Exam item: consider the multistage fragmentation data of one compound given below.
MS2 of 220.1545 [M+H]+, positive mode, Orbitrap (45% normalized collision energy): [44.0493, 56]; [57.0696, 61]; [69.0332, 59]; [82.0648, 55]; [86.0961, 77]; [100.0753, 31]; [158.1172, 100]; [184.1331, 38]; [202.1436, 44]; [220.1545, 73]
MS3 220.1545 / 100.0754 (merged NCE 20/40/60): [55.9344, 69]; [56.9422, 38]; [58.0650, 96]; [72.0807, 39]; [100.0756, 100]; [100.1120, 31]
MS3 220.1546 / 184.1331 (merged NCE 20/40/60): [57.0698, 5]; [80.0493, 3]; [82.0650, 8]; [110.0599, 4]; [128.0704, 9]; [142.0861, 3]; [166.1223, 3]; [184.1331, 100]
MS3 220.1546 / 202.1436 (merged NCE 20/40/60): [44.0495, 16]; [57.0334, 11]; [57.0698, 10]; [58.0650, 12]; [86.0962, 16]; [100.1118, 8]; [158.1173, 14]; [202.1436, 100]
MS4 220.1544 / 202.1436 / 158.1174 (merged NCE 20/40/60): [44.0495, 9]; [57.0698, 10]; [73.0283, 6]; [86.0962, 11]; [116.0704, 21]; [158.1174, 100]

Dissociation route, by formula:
C10H22NO4+, minus C5H12O3 gives C5H10NO+
C10H22NO4+, minus H4O2 gives C10H18NO2+
C10H22NO4+, minus H2O gives C10H20NO3+, minus C2H4O gives C8H16NO2+
{"formula": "C10H21NO4", "smiles": "CCCCN1CC(O)C(O)C(O)C1CO", "name": "Miglustat"}
